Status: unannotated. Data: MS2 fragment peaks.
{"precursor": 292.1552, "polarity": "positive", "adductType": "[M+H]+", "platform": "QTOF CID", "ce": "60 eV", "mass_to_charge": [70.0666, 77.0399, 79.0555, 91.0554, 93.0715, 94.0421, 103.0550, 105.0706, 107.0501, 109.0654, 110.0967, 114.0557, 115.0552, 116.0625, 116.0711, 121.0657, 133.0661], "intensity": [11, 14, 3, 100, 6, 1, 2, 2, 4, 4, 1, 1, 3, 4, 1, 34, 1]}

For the [M+H]+ case the neutral comes to 292.1552 - 1.0073 = 291.1479 Da.
At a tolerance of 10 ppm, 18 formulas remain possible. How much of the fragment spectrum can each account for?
C16H21NO4 +3.0 ppm, 91%
C14H18FN5O -5.5 ppm, 93%
C10H22N5O3P +6.5 ppm, 91%
C9H18FN7O3 +8.3 ppm, 91%
C11H19F2N5O2 -9.5 ppm, 91%
Tie-break: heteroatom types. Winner C16H21NO4 (+3.0 ppm, RDBE 7); runner-up C14H18FN5O needs more element kinds.
My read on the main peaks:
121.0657 C8H9O+, loss of C8H13NO3
116.0625 C9H8+, loss of C7H14NO4
107.0501 C7H7O+, loss of C9H15NO3
93.0715 C7H9+, loss of C9H13NO4
91.0554 C7H7+, loss of C9H15NO4
77.0399 C6H5+, loss of C10H17NO4; phenyl
70.0666 C4H8N+, loss of C12H14O4; pyrrolinium (proline/pyrrolidine immonium)
Structural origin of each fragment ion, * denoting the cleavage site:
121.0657 *C(*)Oc1cccc(C)c1
107.0501 *Oc1cccc(C)c1
93.0715 *c1cccc(C)c1
91.0554 *c1cccc(C)c1
Conclusion: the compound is CCC(Oc1cccc(C)c1)C(=O)N1CCCC1C(=O)O, formula C16H21NO4.
